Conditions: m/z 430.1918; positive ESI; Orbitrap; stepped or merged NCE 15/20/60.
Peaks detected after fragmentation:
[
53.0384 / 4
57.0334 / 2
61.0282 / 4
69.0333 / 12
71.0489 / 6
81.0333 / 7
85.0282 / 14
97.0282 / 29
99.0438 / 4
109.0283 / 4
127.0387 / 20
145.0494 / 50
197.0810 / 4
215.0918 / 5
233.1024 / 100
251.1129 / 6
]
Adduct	[M+NH4]+
Formula	C16H28O12
Class	Carbohydrates and carbohydrate conjugates
Smiles	OC1C(OC2OC(CO)C(O)C(OC(=O)C(C)C)C2O)OC(CO)C(O)C1O
